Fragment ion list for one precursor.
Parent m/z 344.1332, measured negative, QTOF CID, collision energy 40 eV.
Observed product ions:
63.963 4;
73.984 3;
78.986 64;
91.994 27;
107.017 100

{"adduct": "[M-H]-", "neutral_mass": "345.1399", "precursor_ion": "C19H22NO3S-", "fragments": "107.017 C3H7O2S-, 91.994 C2H4O2S-, 78.986 CH3O2S-, 63.963 O2S-", "formula": "C19H23NO3S", "rdbe": "9", "groups": "amide; benzene ring", "smiles": "CC(C(=O)NC(CCc1ccccc1)c1ccccc1)S(C)(=O)=O"}
